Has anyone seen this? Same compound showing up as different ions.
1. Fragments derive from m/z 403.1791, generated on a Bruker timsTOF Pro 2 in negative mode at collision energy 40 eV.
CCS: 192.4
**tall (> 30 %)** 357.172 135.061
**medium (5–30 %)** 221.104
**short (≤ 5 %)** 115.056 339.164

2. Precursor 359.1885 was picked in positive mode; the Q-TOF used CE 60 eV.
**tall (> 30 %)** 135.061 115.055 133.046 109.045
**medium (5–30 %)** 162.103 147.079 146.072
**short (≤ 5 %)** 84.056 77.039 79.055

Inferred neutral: 358.1809 from 403.1791 as [M+HCOO]-, 358.1812 from 359.1885 as [M+H]+
1. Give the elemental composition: C19H23FN4O2
2. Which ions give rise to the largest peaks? from the [M+H]+ precursor, 147.079 C10H11O+, 135.061 C9H8F+, 133.046 C9H6F+, 115.055 C9H7+, 109.045 C7H6F+
3. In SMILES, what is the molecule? Cn1cnnc1C1CC(O)C(CNC(=O)C2(c3cccc(F)c3)CC2)C1
